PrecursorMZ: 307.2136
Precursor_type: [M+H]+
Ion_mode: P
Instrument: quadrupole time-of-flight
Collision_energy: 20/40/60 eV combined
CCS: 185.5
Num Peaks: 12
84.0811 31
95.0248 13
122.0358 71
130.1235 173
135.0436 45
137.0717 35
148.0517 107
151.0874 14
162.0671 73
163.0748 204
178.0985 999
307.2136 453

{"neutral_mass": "306.2056", "precursor_ion": "C16H27N4O2+", "fragments": "178.0985 C9H12N3O+; 162.0671 C8H8N3O+; 148.0517 C7H6N3O+; 130.1235 C7H16NO+; 122.0358 C5H4N3O+", "formula": "C16H26N4O2", "rdbe": "6", "groups": "urea, pyrrolidine, pyrimidine", "smiles": "CCOCC1CCN(C(=O)Nc2cnc(C(C)(C)C)nc2)C1", "name": "N-(2-tert-butylpyrimidin-5-yl)-3-(ethoxymethyl)pyrrolidine-1-carboxamide"}
